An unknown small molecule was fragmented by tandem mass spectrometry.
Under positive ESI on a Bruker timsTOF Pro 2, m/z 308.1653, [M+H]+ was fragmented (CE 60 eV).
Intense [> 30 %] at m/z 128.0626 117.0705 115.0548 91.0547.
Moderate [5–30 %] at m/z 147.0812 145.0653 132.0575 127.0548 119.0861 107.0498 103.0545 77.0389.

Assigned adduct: [M+H]+. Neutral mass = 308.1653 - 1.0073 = 307.1580 Da.
Formula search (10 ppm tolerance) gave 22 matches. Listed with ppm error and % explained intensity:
C17H22FNO3 -1.1 ppm, 100%
C20H21NO2 +2.6 ppm, 100%
C15H22ClN5 +5.4 ppm, 94%
C13H18FN7O +7.6 ppm, 100%
C17H25NO2S -8.4 ppm, 100%
Parsimony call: C20H21NO2 (+2.6 ppm, RDBE 11) beats C17H22FNO3, which covers the fragments equally but needs more heteroatom kinds.
Subformula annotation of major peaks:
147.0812 C10H11O+, loss of C10H11NO
132.0575 C9H8O+, loss of C11H14NO
128.0626 C10H8+, loss of C10H14NO2
127.0548 C10H7+, loss of C10H15NO2
119.0861 C9H11+, loss of C11H11NO2
117.0705 C9H9+, loss of C11H13NO2
115.0548 C9H7+, loss of C11H15NO2
107.0498 C7H7O+, loss of C13H15NO; hydroxybenzyl
91.0547 C7H7+, loss of C13H15NO2; benzyl/tropylium
Observed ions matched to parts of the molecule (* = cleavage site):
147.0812 *CCc1ccc2c(c1)CCO2
132.0575 *Cc1ccc2c(c1)CCO2
119.0861 *c1cccc2c1CCC2
117.0705 *c1cccc2c1CCC2
Result: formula C20H21NO2, SMILES O=C(NCCc1ccc2c(c1)CCO2)c1cccc2c1CCC2
